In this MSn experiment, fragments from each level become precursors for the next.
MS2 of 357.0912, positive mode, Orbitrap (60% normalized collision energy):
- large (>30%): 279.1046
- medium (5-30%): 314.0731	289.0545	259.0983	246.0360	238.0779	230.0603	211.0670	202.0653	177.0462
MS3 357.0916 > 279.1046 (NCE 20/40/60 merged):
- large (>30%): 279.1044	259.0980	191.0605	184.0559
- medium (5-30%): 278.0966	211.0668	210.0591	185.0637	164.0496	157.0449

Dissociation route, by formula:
C18H15ClFN4O+ -(C2H3ClO)-> C16H12FN4+
Question: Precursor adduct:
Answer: [M+H]+
Question: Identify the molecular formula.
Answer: C18H14ClFN4O
Question: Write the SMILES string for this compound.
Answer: c12cc(F)c(OC)cc1N=C1NNC(C)=C1N=C2c1ccccc1Cl
